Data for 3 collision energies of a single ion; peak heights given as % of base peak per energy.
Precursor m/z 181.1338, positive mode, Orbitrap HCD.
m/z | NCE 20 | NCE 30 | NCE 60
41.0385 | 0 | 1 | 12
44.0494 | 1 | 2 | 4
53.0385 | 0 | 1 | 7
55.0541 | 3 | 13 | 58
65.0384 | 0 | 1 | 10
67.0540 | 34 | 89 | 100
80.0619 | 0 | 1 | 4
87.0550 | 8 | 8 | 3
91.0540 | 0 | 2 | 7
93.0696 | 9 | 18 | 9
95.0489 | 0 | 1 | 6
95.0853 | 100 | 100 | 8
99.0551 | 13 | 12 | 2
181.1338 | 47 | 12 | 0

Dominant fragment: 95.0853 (C7H11+) at low energy, 67.0540 (C5H7+) at high energy.
Q: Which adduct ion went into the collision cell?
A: [M+H]+
Q: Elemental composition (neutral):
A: C10H16N2O
Q: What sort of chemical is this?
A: Organoheterocyclic compounds > Azolines > Oxazolines
Q: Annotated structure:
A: C1COC(NC(C2CC2)C2CC2)=N1
Q: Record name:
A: Rilmenidine
